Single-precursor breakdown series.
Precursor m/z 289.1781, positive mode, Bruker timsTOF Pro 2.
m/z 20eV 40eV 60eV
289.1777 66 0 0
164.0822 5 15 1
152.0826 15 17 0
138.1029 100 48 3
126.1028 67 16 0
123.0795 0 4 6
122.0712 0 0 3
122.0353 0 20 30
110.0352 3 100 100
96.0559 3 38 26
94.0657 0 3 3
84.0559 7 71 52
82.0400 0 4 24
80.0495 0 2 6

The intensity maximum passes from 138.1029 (C7H12N3+) at low energy to 110.0352 (C4H4N3O+) at high energy.
1. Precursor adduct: [M+H]+
2. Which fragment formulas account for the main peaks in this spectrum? 164.0822 C8H10N3O+; 152.0826 C7H10N3O+; 138.1029 C7H12N3+; 126.1028 C6H12N3+; 122.0353 C5H4N3O+; 110.0352 C4H4N3O+; 96.0559 C4H6N3+; 84.0559 C3H6N3+
3. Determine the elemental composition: C14H20N6O
4. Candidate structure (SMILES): CC1CC1c1cc(NC(=O)Nc2ccn(C(C)C)n2)[nH]n1
5. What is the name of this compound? 1-[3-(2-methylcyclopropyl)-1H-pyrazol-5-yl]-3-[1-(propan-2-yl)-1H-pyrazol-3-yl]urea
